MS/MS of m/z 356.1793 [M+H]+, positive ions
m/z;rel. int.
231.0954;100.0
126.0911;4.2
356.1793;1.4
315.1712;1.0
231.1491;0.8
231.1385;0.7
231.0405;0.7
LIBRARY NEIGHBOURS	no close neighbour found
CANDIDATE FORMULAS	C20H25N3OS (+0.5 ppm), C16H28ClF2NO3 (-1.6 ppm), C17H23F6N (-4.1 ppm), C19H30ClNOS (-4.6 ppm), C11H25N5O8 (+4.8 ppm); 25 CHNOPSFCl formulas within 5 ppm
FORMULA	C20H25N3OS
FRAGMENTS	231.0954 C13H15N2S+, 126.0911 C7H12NO+
SMILES	Cc1sc(NC(=O)CCC2CCNC2)nc1-c1ccc2c(c1)CCC2
INSTRUMENT	Orbitrap ID-X
COLLISION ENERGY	NCE 20%
